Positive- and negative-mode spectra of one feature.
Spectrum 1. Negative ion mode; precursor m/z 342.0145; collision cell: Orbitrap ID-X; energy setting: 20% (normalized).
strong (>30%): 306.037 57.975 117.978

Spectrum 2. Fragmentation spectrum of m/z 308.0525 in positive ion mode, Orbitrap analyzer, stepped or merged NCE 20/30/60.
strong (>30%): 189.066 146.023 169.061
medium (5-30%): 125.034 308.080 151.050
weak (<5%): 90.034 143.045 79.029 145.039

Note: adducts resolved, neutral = 307.0451 from 342.0145 as [M+Cl]-; 307.0452 from 308.0525 as [M+H]+.
Suggest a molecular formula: C13H13N3O2S2
Label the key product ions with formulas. from the [M+Cl]- precursor, 306.037 C13H12N3O2S2-, 57.975 CNS-
2D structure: C1CSC(SCCn2c(=O)[nH]c3ccccc3c2=O)=N1
Annotated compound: 3-[2-(4,5-dihydro-1,3-thiazol-2-ylsulfanyl)ethyl]-2,4(1H,3H)-quinazolinedione
